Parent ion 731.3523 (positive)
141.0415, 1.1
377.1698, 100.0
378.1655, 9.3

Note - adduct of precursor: [2M+Na]+
Deduce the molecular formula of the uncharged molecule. C18H22N6O2
Top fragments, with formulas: 377.1698 C18H22N6NaO2+
Translate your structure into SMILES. Cc1ccnc(-c2noc(CNC3CCOC3c3cnn(C)c3C)n2)c1
MS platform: Bruker timsTOF Pro 2
Which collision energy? stepped 20/40/60 eV
Collision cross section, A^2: 262.6
